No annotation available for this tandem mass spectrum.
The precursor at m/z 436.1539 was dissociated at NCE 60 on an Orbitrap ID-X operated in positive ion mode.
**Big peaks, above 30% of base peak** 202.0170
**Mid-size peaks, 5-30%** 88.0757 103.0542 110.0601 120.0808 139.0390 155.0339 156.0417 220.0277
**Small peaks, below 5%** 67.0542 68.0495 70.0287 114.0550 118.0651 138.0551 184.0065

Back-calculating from [M+H]+, 436.1539 - 1.0073 yields a neutral mass of 435.1466 Da.
Taking C20H25N3O6S from the 95 candidates at 5 ppm (+0.5 ppm error, RDBE 10).
Explaining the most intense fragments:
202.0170 C7H8NO4S+, loss of C13H18N2O2
120.0808 C8H10N+, loss of C12H16N2O6S
110.0601 C6H8NO+, loss of C14H18N2O5S
103.0542 C8H7+, loss of C12H19N3O6S
88.0757 C4H10NO+, loss of C16H16N2O5S
Fragment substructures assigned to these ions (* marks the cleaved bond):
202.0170 *C(=O)c1c(C)oc(C)c1S(N)(=O)=O
120.0808 *NCC(*)c1ccccc1
103.0542 *CC(*)c1ccccc1
88.0757 *N1CCOCC1
Match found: C20H25N3O6S / Cc1oc(C)c(S(N)(=O)=O)c1C(=O)NCC(C(=O)N1CCOCC1)c1ccccc1
